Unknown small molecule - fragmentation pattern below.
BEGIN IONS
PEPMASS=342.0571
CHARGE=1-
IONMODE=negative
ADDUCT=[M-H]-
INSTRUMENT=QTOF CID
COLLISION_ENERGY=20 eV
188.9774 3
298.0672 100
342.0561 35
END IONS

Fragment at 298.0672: C14H17ClNO2S-. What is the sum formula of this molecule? C15H18ClNO4S. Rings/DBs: 7. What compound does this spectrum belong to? rac-(3R,4R)-1-(4-chloro-3-methylbenzenesulfonyl)-4-cyclopropylpyrrolidine-3-carboxylic acid. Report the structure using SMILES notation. Cc1cc(S(=O)(=O)N2CC(C(=O)O)C(C3CC3)C2)ccc1Cl.
